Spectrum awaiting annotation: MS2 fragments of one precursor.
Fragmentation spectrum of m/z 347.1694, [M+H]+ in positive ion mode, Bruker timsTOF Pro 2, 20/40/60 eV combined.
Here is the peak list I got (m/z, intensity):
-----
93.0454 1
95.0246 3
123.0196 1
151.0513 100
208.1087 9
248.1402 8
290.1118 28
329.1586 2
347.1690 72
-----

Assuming [M+H]+, what neutral mass results? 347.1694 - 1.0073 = 346.1621 Da.
formula_candidates=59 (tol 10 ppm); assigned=C15H21F3N4O2; error=+1.3 ppm; rdbe=6
Assign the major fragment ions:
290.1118 C12H15F3N3O2+, loss of C3H7N
248.1402 C13H18N3O2+, loss of C2H4F3N
208.1087 C10H14N3O2+, loss of C5H8F3N
151.0513 C7H7N2O2+, loss of C8H15F3N2
Fragmentation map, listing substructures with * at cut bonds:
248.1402 *C(C)CN(CC(*)C)C(=O)c1cc2n(n1)CCCO2
151.0513 *C(=O)c1cc2n(n1)CCCO2
These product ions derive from CC1CN(C(=O)c2cc3n(n2)CCCO3)CC(C)N1CC(F)(F)F, molecular formula C15H21F3N4O2.
